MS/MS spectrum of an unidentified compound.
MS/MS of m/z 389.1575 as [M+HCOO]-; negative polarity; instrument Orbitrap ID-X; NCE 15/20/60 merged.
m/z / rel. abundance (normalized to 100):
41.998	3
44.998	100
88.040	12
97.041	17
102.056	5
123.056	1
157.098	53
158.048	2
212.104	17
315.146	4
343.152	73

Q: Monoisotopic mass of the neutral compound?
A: 344.1597
Q: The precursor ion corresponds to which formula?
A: C17H21N6O5-
Q: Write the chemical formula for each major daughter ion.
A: 343.152 C16H19N6O3-, 157.098 C7H13N2O2-, 102.056 C4H8NO2-, 88.040 C3H6NO2-
Q: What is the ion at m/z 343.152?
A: C16H19N6O3-
Q: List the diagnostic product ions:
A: 41.998 = cyanate
Q: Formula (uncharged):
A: C16H20N6O3
Q: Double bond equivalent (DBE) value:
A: 10
Q: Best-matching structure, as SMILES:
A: COCC(=O)N1CCN(C(=O)Cn2nnnc2-c2ccccc2)CC1
